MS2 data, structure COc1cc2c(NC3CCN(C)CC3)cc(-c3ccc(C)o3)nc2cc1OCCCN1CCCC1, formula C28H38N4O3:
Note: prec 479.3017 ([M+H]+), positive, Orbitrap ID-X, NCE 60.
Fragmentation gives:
84.081 32 C5H10N+
98.096 2 C6H12N+
112.112 100 C7H14N+
